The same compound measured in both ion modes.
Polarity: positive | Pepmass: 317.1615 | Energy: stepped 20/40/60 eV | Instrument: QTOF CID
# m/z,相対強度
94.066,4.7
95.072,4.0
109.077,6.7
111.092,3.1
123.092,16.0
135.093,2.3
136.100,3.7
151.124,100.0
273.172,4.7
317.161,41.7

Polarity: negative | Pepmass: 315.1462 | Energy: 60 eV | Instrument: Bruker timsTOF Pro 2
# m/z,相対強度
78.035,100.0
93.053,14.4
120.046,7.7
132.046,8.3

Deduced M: 316.1542 from 317.1615 as [M+H]+, 316.1535 from 315.1462 as [M-H]-.
What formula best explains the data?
C16H20N4O3
For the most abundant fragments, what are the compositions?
from the [M-H]- precursor, 132.046 C8H6NO-; 78.035 C5H4N-
Structural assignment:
Cc1nn(C)c(C)c1CC(C)NC(=O)c1cccc(C(=O)O)n1
